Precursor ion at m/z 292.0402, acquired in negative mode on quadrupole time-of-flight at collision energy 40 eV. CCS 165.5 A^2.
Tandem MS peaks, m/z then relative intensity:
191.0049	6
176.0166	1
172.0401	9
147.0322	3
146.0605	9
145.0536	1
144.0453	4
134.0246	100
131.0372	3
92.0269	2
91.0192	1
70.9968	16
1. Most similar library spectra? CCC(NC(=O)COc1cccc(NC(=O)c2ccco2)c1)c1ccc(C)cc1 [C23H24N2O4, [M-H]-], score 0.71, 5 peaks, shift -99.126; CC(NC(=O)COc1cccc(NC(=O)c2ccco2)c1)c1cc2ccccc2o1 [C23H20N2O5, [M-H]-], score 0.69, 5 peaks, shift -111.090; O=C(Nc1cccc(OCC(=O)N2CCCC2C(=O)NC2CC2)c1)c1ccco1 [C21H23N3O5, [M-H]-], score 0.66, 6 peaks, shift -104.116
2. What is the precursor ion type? [M-H]-
3. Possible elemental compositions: C8H14ClF2NO6 (-1.0 ppm), C12H11N3O4S (+1.5 ppm), C8H18F2NO2PS2 (-3.4 ppm), C8H10F2N5O3P (-5.0 ppm); 57 CHNOPSFCl formulas within 10 ppm
4. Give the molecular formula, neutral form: C12H11N3O4S
5. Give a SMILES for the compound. Cc1nnsc1C(=O)Nc1cccc(OCC(=O)O)c1
